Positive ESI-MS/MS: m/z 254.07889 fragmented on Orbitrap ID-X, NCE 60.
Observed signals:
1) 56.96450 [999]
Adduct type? [M+Na]+
What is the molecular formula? C13H13NO3
